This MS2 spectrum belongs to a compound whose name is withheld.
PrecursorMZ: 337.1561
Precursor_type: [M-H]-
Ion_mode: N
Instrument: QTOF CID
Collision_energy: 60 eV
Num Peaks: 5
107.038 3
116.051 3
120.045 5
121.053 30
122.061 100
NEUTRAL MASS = 338.1630
PRECURSOR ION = C20H21N2O3-
FORMULA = C20H22N2O3
RDBE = 11
SMILES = CC(=O)N1CC(CCC(=O)Nc2cc(C)ccc2O)c2ccccc21
